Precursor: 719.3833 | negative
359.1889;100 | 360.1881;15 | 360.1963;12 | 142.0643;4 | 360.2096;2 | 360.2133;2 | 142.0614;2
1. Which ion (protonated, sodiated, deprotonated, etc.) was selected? [2M-H]-
2. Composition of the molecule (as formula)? C22H24N4O
3. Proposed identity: 5-phenyl-N-{1-[(pyridin-4-yl)methyl]piperidin-4-yl}-1H-pyrrole-2-carboxamide
4. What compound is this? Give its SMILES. O=C(NC1CCN(Cc2ccncc2)CC1)c1ccc(-c2ccccc2)[nH]1
5. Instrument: Bruker timsTOF Pro 2
6. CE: stepped 20/40/60 eV
7. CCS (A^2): 268.9
